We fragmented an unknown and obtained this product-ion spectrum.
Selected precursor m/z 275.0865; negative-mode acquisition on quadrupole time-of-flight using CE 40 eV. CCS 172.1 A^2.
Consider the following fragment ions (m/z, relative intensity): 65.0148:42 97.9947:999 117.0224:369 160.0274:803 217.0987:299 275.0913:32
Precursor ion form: [M-H]-. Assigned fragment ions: 117.0224 C7H3NO-, 97.9947 C3H2N2S-. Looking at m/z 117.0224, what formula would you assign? C7H3NO-. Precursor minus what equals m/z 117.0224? C7H12NOS. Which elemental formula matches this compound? C14H16N2O2S. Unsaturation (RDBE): 8. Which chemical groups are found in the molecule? amide; benzene ring; thiazole. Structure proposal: CC(C)COc1ccc(C(=O)Nc2nccs2)cc1.
